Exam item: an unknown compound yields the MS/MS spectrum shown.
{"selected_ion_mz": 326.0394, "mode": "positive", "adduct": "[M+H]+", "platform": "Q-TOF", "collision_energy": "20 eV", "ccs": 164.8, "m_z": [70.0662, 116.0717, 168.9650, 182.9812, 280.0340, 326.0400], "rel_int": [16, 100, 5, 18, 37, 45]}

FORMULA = C14H16BrNO3
SMILES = O=C(O)C1CCCN1C(=O)CCc1ccc(Br)cc1
